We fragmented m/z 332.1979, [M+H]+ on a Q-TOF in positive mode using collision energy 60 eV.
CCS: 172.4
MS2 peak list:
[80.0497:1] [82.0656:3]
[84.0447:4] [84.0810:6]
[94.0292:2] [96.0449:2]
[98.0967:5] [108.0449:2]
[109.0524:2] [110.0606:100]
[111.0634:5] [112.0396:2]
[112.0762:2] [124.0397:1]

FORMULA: C18H25N3O3
SMILES: CCN1CC(C(=O)N2CCC(Oc3ccncc3C)CC2)CC1=O
